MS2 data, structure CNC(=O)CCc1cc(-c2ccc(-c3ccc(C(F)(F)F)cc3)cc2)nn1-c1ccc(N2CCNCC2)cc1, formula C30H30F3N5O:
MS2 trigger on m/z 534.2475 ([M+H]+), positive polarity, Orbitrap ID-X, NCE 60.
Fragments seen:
moz=55.0176; relInt=24; assignment=C3H3O+ / moz=135.0914; relInt=29; assignment=C8H11N2+
moz=156.0677; relInt=23 / moz=157.0757; relInt=22
moz=158.0835; relInt=31 / moz=159.0914; relInt=30; assignment=C10H11N2+
moz=169.0761; relInt=58 / moz=171.0916; relInt=55
moz=178.0778; relInt=22 / moz=213.1023; relInt=53; assignment=C13H13N2O+
moz=214.0976; relInt=54 / moz=214.1342; relInt=39
moz=215.1293; relInt=71; assignment=C12H15N4+ / moz=229.1449; relInt=33; assignment=C13H17N4+
moz=247.0731; relInt=98 / moz=257.1398; relInt=100; assignment=C14H17N4O+
